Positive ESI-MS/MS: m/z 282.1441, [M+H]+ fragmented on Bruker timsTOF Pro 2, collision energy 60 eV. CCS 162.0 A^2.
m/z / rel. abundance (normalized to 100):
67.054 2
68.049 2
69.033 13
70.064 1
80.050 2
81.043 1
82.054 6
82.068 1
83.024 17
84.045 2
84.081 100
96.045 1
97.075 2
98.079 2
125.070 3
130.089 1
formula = C13H19N3O4
smiles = Cc1noc(CCCC(=O)N2CCCCC2C(=O)O)n1
